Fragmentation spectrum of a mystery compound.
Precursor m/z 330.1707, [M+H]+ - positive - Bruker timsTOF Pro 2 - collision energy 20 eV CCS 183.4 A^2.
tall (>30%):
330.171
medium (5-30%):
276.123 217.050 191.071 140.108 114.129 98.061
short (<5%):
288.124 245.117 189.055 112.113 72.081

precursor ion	C19H24NO4+
formula	C19H23NO4
smiles	CCCN(CC1CC1)C(=O)Cc1cc(=O)oc2cc(OC)ccc12
